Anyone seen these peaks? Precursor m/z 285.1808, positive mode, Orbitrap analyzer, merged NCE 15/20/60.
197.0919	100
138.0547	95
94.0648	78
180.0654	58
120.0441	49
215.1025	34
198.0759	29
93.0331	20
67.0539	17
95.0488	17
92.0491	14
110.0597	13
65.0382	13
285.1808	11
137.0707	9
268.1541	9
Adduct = [M+H]+
Neutral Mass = 284.1736
Candidate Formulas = C14H24N2O4 (-0.3 ppm), C12H26F2N2OS (+0.5 ppm), C11H25FN2O5 (-4.3 ppm), C15H25FN2S (+4.5 ppm); 6 CHNOPSFCl formulas within 5 ppm
Formula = C14H24N2O4
Fragments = 197.0919 C9H13N2O3+; 180.0654 C9H10NO3+; 138.0547 C7H8NO2+; 120.0441 C7H6NO+; 94.0648 C6H8N+
Groups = carboxylic acid, amide, primary amine
Smiles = CCC(CC)OC1C=C(C(=O)O)CC(N)C1NC(C)=O
Name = Oseltamivir acid
